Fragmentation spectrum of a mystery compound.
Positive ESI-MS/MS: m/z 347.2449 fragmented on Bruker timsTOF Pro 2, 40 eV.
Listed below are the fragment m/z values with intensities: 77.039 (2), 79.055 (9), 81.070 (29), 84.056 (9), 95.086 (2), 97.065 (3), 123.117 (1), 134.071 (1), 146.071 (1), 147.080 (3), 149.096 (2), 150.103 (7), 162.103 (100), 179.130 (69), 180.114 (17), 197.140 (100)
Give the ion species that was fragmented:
[M+H]+
From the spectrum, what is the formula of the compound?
C19H30N4O2
Proposed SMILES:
Cn1cnnc1C1CC(O)C(CNC(=O)C(C2CCC2)C2CCC2)C1
What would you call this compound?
2,2-dicyclobutyl-N-{[(1R,2R,4S)-2-hydroxy-4-(4-methyl-4H-1,2,4-triazol-3-yl)cyclopentyl]methyl}acetamide
